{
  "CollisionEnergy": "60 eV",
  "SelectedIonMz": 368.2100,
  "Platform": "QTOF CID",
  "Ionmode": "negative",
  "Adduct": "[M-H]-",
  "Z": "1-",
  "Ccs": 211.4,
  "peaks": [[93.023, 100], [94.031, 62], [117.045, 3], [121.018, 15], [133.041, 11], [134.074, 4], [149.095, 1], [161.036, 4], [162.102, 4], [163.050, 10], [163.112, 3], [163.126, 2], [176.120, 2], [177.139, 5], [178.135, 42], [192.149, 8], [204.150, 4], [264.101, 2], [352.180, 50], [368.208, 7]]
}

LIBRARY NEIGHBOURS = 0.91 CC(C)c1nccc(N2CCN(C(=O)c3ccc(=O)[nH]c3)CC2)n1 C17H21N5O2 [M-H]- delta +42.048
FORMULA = C20H27N5O2
FRAGMENTS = 352.180 C19H22N5O2-, 204.150 C12H18N3-, 178.135 C10H16N3-, 177.139 C11H17N2-, 161.036 C8H5N2O2-, 134.074 C7H8N3-, 133.041 C7H5N2O-, 94.031 C5H4NO-
SMILES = CC(C)c1cc(N2CCN(C(=O)c3ccc(=O)[nH]c3)CC2)nc(C(C)C)n1
